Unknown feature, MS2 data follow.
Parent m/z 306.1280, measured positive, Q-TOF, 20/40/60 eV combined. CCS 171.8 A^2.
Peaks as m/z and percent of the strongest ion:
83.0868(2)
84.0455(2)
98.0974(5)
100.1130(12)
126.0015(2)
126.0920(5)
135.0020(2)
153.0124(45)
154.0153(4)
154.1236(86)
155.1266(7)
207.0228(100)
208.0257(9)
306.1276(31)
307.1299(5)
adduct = [M+H]+
fragments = 207.0228 C9H7N2O2S+; 154.1236 C9H16NO+; 153.0124 C6H5N2OS+; 126.0920 C7H12NO+; 100.1130 C6H14N+; 98.0974 C6H12N+
formula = C15H19N3O2S
rdbe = 8
smiles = CC1CCCCN1C(=O)CCn1cnc2sccc2c1=O
name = 3-[3-(2-methylpiperidin-1-yl)-3-oxopropyl]-3H,4H-thieno[2,3-d]pyrimidin-4-one
